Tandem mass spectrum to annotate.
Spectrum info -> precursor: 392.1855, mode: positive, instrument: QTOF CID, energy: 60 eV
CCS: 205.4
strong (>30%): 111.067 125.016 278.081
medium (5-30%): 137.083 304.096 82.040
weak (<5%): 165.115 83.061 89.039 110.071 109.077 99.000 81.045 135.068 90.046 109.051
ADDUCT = [M+H]+
FORMULA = C19H26ClN5O2
SMILES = CC(C)OC1CCN(c2nnc(C(=O)NCc3ccc(Cl)cc3)n2C)CC1
NAME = N-[(4-chlorophenyl)methyl]-4-methyl-5-[4-(propan-2-yloxy)piperidin-1-yl]-4H-1,2,4-triazole-3-carboxamide
